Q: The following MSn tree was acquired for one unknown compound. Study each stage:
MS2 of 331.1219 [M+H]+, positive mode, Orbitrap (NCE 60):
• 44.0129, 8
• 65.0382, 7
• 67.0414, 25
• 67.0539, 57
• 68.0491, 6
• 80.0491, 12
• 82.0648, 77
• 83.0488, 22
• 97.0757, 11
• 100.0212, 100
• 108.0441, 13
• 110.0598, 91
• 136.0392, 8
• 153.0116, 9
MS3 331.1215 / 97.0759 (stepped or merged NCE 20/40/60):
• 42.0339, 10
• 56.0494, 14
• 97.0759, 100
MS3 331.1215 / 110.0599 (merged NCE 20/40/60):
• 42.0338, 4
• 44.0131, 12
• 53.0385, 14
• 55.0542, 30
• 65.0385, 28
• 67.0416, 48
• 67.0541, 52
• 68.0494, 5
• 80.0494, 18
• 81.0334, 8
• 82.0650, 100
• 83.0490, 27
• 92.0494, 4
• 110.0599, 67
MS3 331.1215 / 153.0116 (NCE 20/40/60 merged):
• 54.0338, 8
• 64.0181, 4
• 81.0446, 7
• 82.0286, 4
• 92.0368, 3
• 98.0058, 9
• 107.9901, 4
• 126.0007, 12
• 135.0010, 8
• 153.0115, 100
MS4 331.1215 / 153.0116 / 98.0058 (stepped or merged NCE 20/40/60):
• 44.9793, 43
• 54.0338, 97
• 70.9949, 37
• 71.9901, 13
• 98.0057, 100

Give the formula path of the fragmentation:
C16H19N4O2S+, minus C11H10N2O2S gives C5H9N2+
C16H19N4O2S+, minus C10H11N3OS gives C6H8NO+
C16H19N4O2S+, minus C10H14N2O gives C6H5N2OS+, minus C2HNO gives C4H4NS+
Formula: C16H18N4O2S. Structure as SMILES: Cc1cc(C)n(C(CNC(=O)Nc2cccs2)c2ccco2)n1.
